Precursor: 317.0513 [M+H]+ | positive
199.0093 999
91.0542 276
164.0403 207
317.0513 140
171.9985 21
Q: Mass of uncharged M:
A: 316.0437
Q: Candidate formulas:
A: C8H15Cl2FN6S (+0.1 ppm), C9H12F4N4S2 (+0.2 ppm), C16H13ClN2OS (+1.0 ppm), C12H14FN2O3PS (-2.1 ppm), C13H11ClF2N2O3 (+4.4 ppm); 40 CHNOPSFCl formulas within 5 ppm
Q: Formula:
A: C16H13ClN2OS
Q: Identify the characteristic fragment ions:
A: 91.0542 = benzyl/tropylium
Q: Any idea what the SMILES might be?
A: Cc1cc2sc(NC(=O)Cc3ccccc3)nc2cc1Cl
Q: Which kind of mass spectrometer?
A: Orbitrap ID-X
Q: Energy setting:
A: stepped or merged NCE 20/30/60
